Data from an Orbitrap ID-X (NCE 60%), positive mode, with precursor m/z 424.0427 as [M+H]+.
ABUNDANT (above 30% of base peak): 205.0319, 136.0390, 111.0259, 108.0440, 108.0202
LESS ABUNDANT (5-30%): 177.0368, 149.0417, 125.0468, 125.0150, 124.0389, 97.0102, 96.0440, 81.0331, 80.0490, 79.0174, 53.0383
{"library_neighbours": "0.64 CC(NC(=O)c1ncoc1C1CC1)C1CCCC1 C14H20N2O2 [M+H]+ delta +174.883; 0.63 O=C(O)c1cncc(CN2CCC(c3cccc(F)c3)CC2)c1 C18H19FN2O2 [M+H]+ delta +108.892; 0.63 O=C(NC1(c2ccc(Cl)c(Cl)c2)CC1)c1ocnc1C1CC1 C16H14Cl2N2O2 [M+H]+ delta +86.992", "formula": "C19H18ClNO4S2", "precursor_ion": "C19H19ClNO4S2+", "rdbe": "11", "smiles": "O=C(NCCc1cccs1)c1ccc(CS(=O)(=O)Cc2ccccc2Cl)o1"}
